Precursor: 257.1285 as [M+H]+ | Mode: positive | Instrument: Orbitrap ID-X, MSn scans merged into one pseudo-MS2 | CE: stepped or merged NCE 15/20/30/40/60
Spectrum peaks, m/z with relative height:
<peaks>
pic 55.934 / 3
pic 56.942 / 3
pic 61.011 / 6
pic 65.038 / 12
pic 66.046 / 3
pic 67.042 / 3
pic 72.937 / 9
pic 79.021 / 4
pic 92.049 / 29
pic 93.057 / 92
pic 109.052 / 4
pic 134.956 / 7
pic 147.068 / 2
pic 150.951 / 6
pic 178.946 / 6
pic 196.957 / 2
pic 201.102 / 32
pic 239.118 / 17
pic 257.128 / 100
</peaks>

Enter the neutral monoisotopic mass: 256.1212. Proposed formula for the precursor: C15H17N2O2+. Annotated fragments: 201.102 C12H13N2O+; 93.057 C6H7N+; 92.049 C6H6N+. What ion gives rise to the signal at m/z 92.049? C6H6N+. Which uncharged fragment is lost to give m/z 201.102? C3H4O. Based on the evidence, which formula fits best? C15H16N2O2. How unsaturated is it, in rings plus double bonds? 9. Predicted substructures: amide; benzene ring; pyridine. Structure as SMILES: CCC(=O)Nc1cccc(OCc2cccnc2)c1.
